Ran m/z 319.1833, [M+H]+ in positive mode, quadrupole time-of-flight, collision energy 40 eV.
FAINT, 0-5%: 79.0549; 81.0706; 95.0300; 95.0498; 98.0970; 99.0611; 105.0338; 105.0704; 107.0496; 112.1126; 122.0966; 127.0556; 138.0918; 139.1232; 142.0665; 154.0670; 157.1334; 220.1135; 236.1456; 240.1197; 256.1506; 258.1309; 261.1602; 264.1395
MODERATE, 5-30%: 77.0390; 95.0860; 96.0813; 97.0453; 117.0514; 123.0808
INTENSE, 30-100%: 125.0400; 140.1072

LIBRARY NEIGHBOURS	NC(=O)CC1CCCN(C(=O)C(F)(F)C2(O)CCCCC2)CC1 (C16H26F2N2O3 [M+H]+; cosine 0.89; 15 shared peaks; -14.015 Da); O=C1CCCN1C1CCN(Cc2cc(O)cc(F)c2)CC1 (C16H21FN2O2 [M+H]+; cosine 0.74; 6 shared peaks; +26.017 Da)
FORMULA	C15H24F2N2O3
PRECURSOR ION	C15H25F2N2O3+
SMILES	NC(=O)CC1CCCN(C(=O)C(F)(F)C2(O)CCCC2)CC1
